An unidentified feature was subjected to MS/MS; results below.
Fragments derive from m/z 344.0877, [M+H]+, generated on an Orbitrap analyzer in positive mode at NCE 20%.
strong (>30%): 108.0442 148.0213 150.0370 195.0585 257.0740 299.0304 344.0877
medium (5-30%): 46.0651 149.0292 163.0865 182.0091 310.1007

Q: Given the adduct [M+H]+, what is the neutral mass? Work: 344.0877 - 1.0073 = 343.0804 Da.
At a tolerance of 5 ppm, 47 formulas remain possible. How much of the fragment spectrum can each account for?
C15H19FNO3PS -0.9 ppm, 78%
C16H19ClFNO2S -1.4 ppm, 90%
C17H17N3OS2 -2.6 ppm, 100%
C11H16F3N3O4S -2.7 ppm, 84%
C17H17N3OS2 (-2.6 ppm, RDBE 11) gives the best fit to the product ions.
Annotated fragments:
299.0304 C15H11N2OS2+, loss of dimethylamine or ethylamine (C2H7N)
257.0740 C14H13N2OS+, loss of C3H5NS
150.0370 C8H8NS+, loss of C9H10N2OS
148.0213 C8H6NS+, loss of C9H12N2OS
108.0442 C6H6NO+, loss of C11H12N2S2
Substructures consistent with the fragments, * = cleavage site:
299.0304 *C(=S)Nc1ccc(OCc2nc3ccccc3s2)cc1
257.0740 *Nc1ccc(OCc2nc3ccccc3s2)cc1
150.0370 *Cc1nc2ccccc2s1
148.0213 *Cc1nc2ccccc2s1
Pretty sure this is CCNC(=S)Nc1ccc(OCc2nc3ccccc3s2)cc1 - formula checks out as C17H17N3OS2.
